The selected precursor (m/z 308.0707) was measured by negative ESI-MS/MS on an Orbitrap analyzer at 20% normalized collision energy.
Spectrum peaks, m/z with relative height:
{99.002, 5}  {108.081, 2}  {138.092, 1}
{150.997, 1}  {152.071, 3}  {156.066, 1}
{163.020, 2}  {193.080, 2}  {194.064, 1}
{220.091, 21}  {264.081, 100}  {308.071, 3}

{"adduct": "[M-H]-", "neutral_mass": "309.0783", "candidate_formulas": "C13H15N3O4S (-1.1 ppm), C10H13F2N3O6 (+2.4 ppm), C14H16FN3S2 (+3.3 ppm), C15H16ClNO4 (+3.9 ppm), C19H10F3N (+4.7 ppm); 29 CHNOPSFCl formulas within 5 ppm", "formula": "C13H15N3O4S", "fragments": "264.081 C12H14N3O2S-, 220.091 C11H14N3S-", "neutral_losses": "CO2 (carbon dioxide) to 264.081", "smiles": "CC(C)CC(NC(=O)c1cnc2sccn2c1=O)C(=O)O"}
